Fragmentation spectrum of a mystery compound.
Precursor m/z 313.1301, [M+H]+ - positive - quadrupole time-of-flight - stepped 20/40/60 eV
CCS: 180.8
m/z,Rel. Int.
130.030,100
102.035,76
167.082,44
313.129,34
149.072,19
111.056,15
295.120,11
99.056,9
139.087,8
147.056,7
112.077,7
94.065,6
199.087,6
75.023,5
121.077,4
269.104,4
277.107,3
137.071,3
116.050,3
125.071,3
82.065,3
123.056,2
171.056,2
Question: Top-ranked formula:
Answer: C16H16N4O3
Question: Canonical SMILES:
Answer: Cn1cc(OC2COCC2NC(=O)c2ccc(C#N)cc2)cn1
